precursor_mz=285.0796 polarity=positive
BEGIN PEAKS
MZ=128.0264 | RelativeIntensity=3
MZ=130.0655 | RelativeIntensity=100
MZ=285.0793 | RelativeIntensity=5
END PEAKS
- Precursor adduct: [M+H]+
- Possible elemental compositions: C11H10F2N4O3 (+0.8 ppm), C16H13ClN2O (+2.4 ppm), C6H11ClF2N8O (+3.8 ppm), C10H14F2O7 (+5.5 ppm), C11H10F6N2 (-8.8 ppm); 38 CHNOPSFCl formulas within 10 ppm
- What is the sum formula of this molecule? C16H13ClN2O
- Diagnostic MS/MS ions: 130.0655 = indolylmethyl (quinolinium)
- Report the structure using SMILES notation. O=C(Cc1c[nH]c2ccccc12)Nc1ccc(Cl)cc1
- Which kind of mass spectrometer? Bruker timsTOF Pro 2
- Which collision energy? 20 eV
- CCS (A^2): 168.3
